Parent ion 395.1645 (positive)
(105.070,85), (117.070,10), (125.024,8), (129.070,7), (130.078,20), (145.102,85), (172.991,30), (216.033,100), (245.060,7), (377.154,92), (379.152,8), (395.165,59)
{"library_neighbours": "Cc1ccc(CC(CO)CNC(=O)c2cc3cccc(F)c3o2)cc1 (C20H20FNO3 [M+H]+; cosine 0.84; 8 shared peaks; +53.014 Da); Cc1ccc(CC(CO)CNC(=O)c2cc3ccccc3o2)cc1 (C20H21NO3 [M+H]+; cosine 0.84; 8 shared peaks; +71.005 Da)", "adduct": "[M+H]+", "candidate_formulas": "C18H24FN4O3P (+0.6 ppm), C21H28Cl2N2O (-1.6 ppm), C16H28Cl2F4N2 (+1.7 ppm), C19H26N2O5S (+2.5 ppm), C22H23ClN4O (+3.0 ppm); 128 CHNOPSFCl formulas within 10 ppm", "formula": "C19H26N2O5S", "fragments": "377.154 C19H25N2O4S+; 216.033 C8H10NO4S+; 172.991 C6H5O4S+; 145.102 C11H13+; 105.070 C8H9+", "groups": "amide, alcohol, sulfonamide, benzene ring, furan", "smiles": "Cc1ccc(CC(CO)CNC(=O)c2cc(S(=O)(=O)N(C)C)c(C)o2)cc1", "instrument": "Bruker timsTOF Pro 2", "collision_energy": "20/40/60 eV combined", "ccs": "194.9"}
